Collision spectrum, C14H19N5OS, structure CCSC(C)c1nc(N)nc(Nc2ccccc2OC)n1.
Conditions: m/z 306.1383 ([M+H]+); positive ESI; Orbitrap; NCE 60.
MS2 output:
big peaks [30-100%] | 71.060, 159.067, 212.094, 214.109, 244.120
mid-size peaks [5-30%] | 54.034, 120.045, 122.060, 124.075, 149.071, 172.087, 174.067, 184.087, 186.078, 228.089, 229.096
